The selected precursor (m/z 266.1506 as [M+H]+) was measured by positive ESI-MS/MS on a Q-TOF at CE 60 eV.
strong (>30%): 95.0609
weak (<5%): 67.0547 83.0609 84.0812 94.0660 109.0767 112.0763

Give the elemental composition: C13H19N3O3. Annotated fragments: 95.0609 C5H7N2+. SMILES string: Cn1cc(CCC(=O)NC2CCCC2C(=O)O)cn1.
